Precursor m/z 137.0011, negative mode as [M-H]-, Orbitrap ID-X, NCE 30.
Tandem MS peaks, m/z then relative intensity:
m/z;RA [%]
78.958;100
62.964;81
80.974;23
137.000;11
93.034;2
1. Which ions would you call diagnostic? 78.958 = metaphosphate
2. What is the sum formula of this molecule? C3H7O4P
3. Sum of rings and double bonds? 1
4. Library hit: Fosfomycin
5. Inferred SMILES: CC1OC1P(=O)(O)O
